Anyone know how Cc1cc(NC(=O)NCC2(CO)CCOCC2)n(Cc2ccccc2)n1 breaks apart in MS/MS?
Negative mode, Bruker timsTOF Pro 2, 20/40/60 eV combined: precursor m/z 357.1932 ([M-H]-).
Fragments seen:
m/z:83.0507; intensity:0.06 | m/z:95.0495; intensity:0.70 | m/z:108.0571; intensity:0.03 | m/z:113.0603; intensity:0.61 | m/z:170.0823; intensity:0.98 | m/z:184.0875; intensity:0.09 | m/z:186.1038; intensity:1.00 | m/z:357.1945; intensity:0.22
